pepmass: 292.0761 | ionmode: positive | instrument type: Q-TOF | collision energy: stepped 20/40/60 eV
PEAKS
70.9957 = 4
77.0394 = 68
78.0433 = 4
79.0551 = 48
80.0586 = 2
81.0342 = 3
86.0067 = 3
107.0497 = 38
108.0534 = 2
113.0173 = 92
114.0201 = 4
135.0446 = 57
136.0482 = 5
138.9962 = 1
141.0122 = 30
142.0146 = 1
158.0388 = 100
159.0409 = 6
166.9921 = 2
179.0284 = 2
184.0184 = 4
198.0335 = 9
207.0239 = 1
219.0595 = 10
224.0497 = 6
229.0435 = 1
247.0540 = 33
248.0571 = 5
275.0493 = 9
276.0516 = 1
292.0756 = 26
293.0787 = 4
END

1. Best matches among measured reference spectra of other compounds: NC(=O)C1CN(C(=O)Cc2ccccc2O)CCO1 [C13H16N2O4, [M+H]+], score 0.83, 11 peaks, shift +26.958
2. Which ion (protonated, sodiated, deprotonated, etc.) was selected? [M+H]+
3. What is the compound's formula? C13H13N3O3S
4. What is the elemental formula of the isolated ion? C13H14N3O3S+
5. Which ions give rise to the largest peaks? 247.0540 C12H11N2O2S+; 158.0388 C5H8N3OS+; 141.0122 C5H5N2OS+; 135.0446 C8H7O2+; 113.0173 C4H5N2S+; 107.0497 C7H7O+; 79.0551 C6H7+; 77.0394 C6H5+
6. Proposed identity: N-[4-(carbamoylmethyl)-1,3-thiazol-2-yl]-2-(furan-2-yl)cyclopropane-1-carboxamide
7. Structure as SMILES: NC(=O)Cc1csc(NC(=O)C2CC2c2ccco2)n1
